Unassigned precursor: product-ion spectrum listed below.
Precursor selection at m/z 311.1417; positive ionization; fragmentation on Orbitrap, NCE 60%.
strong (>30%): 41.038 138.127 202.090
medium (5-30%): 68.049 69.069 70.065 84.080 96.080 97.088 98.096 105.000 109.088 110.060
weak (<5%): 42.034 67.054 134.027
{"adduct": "[M+H]+", "formula": "C15H22N2O3S", "smiles": "Cc1cnccc1OCC1CCN(S(=O)(=O)C2CC2)CC1"}
